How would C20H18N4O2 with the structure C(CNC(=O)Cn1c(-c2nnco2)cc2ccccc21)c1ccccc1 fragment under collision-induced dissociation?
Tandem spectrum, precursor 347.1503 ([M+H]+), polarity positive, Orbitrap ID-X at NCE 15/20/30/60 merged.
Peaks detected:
105.0695 3
115.0539 2
116.0492 9
128.0492 4
143.0601 5
144.0441 25
146.0598 4
161.0469 4
161.0708 11
171.0552 8
198.0660 87
216.0767 3
226.0611 100
347.1499 20
